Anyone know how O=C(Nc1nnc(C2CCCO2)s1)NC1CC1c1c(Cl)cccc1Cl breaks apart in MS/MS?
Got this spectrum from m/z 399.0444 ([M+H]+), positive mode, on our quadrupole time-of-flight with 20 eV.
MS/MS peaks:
(172.054 m/z, 100) [C6H10N3OS+]
(198.034 m/z, 9)
(202.019 m/z, 18) [C9H10Cl2N+]
(399.045 m/z, 28) [C16H17Cl2N4O2S+]
